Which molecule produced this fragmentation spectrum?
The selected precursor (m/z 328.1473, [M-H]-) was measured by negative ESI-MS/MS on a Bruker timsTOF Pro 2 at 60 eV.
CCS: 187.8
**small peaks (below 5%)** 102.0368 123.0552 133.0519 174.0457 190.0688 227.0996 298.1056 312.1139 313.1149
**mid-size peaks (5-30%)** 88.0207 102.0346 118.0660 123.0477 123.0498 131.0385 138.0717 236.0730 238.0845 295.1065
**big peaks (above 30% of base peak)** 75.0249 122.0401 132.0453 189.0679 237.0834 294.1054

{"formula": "C18H20FN3O2", "smiles": "CNC(=O)c1ccc(C)c(NC(=O)c2ccc(N(C)C)c(F)c2)c1", "name": "3-[4-(dimethylamino)-3-fluorobenzamido]-N,4-dimethylbenzamide"}
